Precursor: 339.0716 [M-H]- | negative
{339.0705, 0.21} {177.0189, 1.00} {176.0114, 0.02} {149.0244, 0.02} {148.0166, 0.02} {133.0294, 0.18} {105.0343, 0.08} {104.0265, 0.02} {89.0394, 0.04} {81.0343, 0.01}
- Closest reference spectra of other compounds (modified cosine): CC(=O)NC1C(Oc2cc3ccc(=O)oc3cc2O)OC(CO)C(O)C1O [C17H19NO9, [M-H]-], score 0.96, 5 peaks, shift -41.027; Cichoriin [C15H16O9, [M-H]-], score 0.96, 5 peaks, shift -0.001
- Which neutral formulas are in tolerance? C15H16O9 (-1.6 ppm), C10H13N8O4P (-2.5 ppm), C13H16ClF3N2O3 (-3.8 ppm); 50 CHNOPSFCl formulas within 5 ppm
- From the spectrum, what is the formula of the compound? C15H16O9
- So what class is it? Phenylpropanoids and polyketides > Coumarins and derivatives > Coumarin glycosides
- Which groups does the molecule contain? phenol, alcohol, glycoside, benzene ring
- Structure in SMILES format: O=c1ccc2cc(OC3OC(CO)C(O)C(O)C3O)c(O)cc2o1
- Identity: Esculin
- Found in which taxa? Fraxinus ornus, Fraxinus longicuspis, Taraxacum officinale, Olea europaea and others
- MS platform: Orbitrap ID-X
- Which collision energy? NCE 20/30/60 merged
